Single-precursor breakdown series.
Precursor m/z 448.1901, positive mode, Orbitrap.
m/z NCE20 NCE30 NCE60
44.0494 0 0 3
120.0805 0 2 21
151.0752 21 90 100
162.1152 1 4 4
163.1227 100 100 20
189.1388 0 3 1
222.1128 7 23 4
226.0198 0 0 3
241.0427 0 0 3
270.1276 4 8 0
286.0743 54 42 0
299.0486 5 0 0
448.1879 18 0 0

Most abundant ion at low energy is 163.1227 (C10H15N2+); at high energy it is 151.0752 (C9H11O2+).
adduct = [M+H]+
fragments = 286.0743 C12H16NO5S+, 222.1128 C12H16NO3+, 163.1227 C10H15N2+, 151.0752 C9H11O2+, 120.0805 C8H10N+
formula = C22H29N3O5S
smiles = COc1ccc(CC(=O)NCCS(=O)(=O)N2CCN(c3ccccc3)CC2)cc1OC
